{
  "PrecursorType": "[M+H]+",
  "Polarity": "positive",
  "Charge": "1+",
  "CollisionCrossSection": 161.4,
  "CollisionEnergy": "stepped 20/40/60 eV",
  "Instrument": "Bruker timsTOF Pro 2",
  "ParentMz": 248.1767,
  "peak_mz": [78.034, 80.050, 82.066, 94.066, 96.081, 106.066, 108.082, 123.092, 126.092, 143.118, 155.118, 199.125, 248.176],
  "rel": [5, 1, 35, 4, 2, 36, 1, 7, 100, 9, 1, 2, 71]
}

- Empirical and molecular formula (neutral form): C14H21N3O
- Functional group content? amide, tertiary amine, pyridine, pyrrolidine
- Structural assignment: N(CCc1ccccn1)C(=O)CC1CCN(C)C1
- Exam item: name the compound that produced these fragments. 2-(1-methylpyrrolidin-3-yl)-N-[2-(pyridin-2-yl)ethyl]acetamide
